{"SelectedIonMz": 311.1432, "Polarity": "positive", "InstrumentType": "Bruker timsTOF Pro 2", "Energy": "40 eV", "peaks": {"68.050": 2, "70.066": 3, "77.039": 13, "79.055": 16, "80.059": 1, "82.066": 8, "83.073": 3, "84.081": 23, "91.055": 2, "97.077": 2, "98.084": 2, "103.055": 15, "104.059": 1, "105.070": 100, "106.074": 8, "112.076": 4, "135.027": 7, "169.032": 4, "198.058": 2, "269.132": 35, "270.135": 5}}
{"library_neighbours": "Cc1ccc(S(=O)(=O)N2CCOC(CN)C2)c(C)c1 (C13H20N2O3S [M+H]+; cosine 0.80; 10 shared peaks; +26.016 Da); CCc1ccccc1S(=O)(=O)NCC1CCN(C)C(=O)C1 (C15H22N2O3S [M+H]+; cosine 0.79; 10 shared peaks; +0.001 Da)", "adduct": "[M+H]+", "candidate_formulas": "C15H20ClFN4 (-0.4 ppm), C15H22N2O3S (+2.6 ppm), C16H15FN6 (+5.5 ppm); 36 CHNOPSFCl formulas within 10 ppm", "formula": "C15H22N2O3S", "fragments": "269.132 C13H21N2O2S+; 105.070 C8H9+; 84.081 C5H10N+", "smiles": "CCc1ccccc1S(=O)(=O)NCC1CCN(C(C)=O)C1", "name": "N-[(1-acetylpyrrolidin-3-yl)methyl]-2-ethylbenzene-1-sulfonamide"}
